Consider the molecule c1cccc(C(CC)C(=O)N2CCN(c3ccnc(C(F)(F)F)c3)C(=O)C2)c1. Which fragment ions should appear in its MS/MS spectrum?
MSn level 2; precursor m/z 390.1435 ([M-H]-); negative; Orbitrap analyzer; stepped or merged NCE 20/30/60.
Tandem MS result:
strong (>30%): 41.998 [CNO-] 161.032 [C6H4F3N2-] 172.112 [C12H14N-] 187.048 [C8H6F3N2-] 202.086 [C12H12NO2-] 390.143 [C20H19F3N3O2-]
medium (5-30%): 146.021 [C6H3F3N-] 158.096 [C11H12N-] 160.037 [C7H5F3N-] 172.039 [C10H6NO2-] 186.055 [C11H8NO2-] 201.079 [C12H11NO2-] 216.102 [C13H14NO2-] 244.069 346.153 [C19H19F3N3-]
weak (<5%): 117.070 [C9H9-]
